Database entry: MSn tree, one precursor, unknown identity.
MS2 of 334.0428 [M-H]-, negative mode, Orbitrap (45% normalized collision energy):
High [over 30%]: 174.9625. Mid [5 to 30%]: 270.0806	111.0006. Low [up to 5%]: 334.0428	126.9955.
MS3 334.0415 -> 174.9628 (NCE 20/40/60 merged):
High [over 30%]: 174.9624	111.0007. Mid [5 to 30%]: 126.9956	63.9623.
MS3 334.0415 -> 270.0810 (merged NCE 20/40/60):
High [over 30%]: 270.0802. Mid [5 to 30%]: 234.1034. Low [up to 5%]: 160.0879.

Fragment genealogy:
C15H13ClN3O2S- -(C9H9N3)-> C6H4ClO2S-
What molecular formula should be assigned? C15H14ClN3O2S
Annotated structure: Cc1cc2nc(NS(=O)(=O)c3ccc(Cl)cc3)[nH]c2cc1C
